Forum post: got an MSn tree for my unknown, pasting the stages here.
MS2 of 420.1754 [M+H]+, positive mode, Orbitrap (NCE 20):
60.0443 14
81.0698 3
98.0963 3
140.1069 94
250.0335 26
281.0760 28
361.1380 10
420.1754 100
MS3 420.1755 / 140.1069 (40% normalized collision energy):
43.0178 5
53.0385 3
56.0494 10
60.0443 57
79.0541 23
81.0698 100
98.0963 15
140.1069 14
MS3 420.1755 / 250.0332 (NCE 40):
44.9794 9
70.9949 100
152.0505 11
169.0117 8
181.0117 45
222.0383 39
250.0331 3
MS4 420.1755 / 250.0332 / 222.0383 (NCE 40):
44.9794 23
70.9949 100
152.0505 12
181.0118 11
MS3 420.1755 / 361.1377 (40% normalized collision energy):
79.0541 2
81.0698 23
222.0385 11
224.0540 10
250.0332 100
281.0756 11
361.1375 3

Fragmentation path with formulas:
C21H27FN3O3S+, minus C13H13FN2O2S gives C8H14NO+
C21H27FN3O3S+, minus C9H18N2O gives C12H9FNO2S+, minus CO gives C11H9FNOS+
C21H27FN3O3S+, minus C2H5NO gives C19H22FN2O2S+
Composition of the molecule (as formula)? C21H26FN3O3S
Structure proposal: COc1ccc(-c2nc(C)c(C(=O)N(C)C3CCC(NC(C)=O)CC3)s2)c(F)c1
